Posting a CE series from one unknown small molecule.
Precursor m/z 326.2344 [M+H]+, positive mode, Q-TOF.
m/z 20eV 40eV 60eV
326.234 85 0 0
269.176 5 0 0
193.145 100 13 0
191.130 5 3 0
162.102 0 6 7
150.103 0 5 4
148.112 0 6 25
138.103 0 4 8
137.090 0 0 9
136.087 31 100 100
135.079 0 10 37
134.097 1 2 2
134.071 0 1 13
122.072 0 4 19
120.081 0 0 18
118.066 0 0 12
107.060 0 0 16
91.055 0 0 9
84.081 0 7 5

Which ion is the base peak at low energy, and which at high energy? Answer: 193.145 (C10H17N4+) and 136.087 (C7H10N3+), respectively.
fragments: 193.145 C10H17N4+; 148.112 C10H14N+; 136.087 C7H10N3+; 135.079 C7H9N3+; 134.071 C7H8N3+; 122.072 C6H8N3+; 120.081 C8H10N+; 118.066 C8H8N+
formula: C19H27N5
smiles: CCN(Cc1cnc(N2CCN(C)CC2)nc1)c1ccccc1C
